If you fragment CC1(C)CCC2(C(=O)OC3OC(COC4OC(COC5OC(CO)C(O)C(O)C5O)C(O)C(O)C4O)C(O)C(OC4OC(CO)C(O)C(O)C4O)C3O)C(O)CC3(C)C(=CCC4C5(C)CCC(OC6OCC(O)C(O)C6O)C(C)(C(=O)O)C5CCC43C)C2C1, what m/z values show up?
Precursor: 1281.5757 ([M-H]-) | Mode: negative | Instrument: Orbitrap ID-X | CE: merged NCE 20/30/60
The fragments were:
89.024:999[C3H5O3-] 125.024:854[C6H5O3-] 633.364:763[C35H53O10-] 179.056:711[C6H11O6-] 71.014:693[C3H3O2-] 439.320:489 59.014:408[C2H3O2-] 113.024:350[C5H5O3-] 221.066:306[C8H13O7-] 101.024:306[C4H5O3-] 131.035:262[C5H7O4-] 149.046:256[C5H9O5-]
